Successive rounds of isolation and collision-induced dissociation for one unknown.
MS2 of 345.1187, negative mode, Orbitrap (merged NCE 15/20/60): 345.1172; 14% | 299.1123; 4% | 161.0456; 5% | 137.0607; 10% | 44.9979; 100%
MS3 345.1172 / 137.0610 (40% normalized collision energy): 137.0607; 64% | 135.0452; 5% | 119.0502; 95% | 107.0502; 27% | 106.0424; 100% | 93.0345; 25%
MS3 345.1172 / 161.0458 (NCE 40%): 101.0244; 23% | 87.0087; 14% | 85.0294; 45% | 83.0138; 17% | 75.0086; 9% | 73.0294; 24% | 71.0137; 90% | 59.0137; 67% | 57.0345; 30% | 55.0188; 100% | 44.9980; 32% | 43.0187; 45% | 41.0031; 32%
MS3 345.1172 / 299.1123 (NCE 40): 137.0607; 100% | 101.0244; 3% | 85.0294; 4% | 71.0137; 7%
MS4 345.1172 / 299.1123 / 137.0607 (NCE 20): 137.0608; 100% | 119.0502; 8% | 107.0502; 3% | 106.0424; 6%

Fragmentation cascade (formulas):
C15H21O9-, minus C7H12O7 gives C8H9O2-
C15H21O9-, minus C9H12O4 gives C6H9O5-
C15H21O9-, minus CH2O2 gives C14H19O7-, minus C6H10O5 gives C8H9O2-
Question: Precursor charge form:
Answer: [M+HCOO]-
Question: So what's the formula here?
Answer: C14H20O7
Question: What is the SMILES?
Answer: C(O)C1OC(Oc2ccc(CCO)cc2)C(O)C(O)C1O
Question: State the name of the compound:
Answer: Icariside D2
Question: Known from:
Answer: Rhodiola crenulata
